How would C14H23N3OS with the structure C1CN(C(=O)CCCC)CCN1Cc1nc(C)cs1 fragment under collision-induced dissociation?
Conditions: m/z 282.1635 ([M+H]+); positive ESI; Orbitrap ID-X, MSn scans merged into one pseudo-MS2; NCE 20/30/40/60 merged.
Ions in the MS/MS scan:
(56.0494,27)[C3H6N+] (57.0698,45)[C4H9+] (70.0650,29)[C4H8N+] (70.9949,9) (72.0027,18) (85.0646,9)[C5H9O+] (99.0915,100)[C5H11N2+] (112.0214,14)[C5H6NS+] (128.1069,9)[C7H14NO+] (183.1491,80)[C10H19N2O+] (198.1059,54)[C9H16N3S+] (282.1635,43)[C14H24N3OS+]
